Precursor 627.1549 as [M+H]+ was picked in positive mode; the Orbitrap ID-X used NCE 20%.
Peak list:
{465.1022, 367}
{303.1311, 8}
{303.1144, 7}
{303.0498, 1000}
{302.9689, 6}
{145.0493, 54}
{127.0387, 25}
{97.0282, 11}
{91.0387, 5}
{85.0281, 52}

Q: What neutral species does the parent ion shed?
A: C6H10O5 (an anhydrohexose) to 465.1022
Q: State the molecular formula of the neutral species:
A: C27H30O17
Q: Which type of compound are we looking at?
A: Flavonoids / Flavonoid glycosides
Q: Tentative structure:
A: O=c1c(OC2OC(CO)C(O)C(O)C2O)c(-c2ccc(OC3OC(CO)C(O)C(O)C3O)c(O)c2)oc2cc(O)cc(O)c12
Q: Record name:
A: Quercetin 3,4'-diglucoside
